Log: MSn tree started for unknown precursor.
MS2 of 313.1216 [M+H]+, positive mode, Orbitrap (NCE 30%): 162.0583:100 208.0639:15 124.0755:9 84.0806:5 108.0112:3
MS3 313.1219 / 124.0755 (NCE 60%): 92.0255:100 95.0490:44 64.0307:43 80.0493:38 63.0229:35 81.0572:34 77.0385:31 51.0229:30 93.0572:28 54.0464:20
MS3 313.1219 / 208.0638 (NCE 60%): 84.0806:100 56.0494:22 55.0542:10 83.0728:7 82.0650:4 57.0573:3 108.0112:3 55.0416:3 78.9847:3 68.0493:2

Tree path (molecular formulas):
C14H21N2O4S+, minus C7H11NO3S gives C7H10NO+
{"formula": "C14H20N2O4S", "smiles": "c1(NC(=O)C2CCCN(S(C)(=O)=O)C2)ccccc1OC"}
